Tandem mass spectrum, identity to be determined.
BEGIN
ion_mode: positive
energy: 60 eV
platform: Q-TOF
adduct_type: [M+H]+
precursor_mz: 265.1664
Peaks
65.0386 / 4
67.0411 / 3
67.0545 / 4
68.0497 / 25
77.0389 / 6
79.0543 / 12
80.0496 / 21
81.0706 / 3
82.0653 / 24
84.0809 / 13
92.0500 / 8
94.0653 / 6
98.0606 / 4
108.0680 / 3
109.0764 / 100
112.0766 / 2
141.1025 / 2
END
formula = C13H20N4O2
smiles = Cc1cc(C)n(CC(=O)N2CCCC(C(N)=O)C2)n1
